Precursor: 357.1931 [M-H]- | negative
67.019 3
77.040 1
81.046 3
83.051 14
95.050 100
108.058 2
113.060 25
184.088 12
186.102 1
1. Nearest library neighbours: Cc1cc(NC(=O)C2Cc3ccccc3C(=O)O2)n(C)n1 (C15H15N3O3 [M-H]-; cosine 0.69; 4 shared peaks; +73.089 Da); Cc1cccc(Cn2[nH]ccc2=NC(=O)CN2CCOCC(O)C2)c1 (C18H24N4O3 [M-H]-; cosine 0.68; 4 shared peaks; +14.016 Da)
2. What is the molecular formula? C19H26N4O3
3. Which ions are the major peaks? 184.088 C11H10N3-; 113.060 C6H9O2-; 95.050 C6H7O-; 83.051 C5H7O-
4. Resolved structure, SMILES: n1(Cc2ccccc2)nc(C)cc1NC(=O)NCC1(CO)CCOCC1
5. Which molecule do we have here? 3-(1-benzyl-3-methyl-1H-pyrazol-5-yl)-1-{[4-(hydroxymethyl)oxan-4-yl]methyl}urea
6. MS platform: Bruker timsTOF Pro 2
7. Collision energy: 60 eV
8. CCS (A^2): 196.0
